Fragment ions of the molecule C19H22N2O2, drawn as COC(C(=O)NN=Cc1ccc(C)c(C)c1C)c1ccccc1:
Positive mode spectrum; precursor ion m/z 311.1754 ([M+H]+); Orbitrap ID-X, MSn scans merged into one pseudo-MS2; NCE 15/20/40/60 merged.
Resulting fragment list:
mz,intensity,formula
77.0385,6,C6H5+
91.0541,17,C7H7+
103.0541,6,C8H7+
104.0493,9,C7H6N+
106.0650,10,C7H8N+
119.0854,7,C9H11+
121.1010,13,C9H13+
130.0651,9,C9H8N+
131.0728,17,C9H9N+
132.0443,20,C8H6NO+
134.0600,8,C8H8NO+
146.0964,12,C10H12N+
148.1120,12,C10H14N+
161.1072,7,C10H13N2+
251.1543,37,C17H19N2+
279.1493,100,C18H19N2O+
